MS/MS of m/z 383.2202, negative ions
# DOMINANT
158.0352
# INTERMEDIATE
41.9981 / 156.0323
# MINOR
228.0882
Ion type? [M-H]-
Suggest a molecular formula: C20H28N6O2
Which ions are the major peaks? 41.9981 CNO-
Which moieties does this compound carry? urea; benzene ring; pyrrolidine
Connectivity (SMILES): CN(C)c1ncn(-c2cccc(NC(=O)N3CCC(C4CCOCC4)C3)c2)n1
MS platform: Orbitrap ID-X
Collision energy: 60% (normalized)
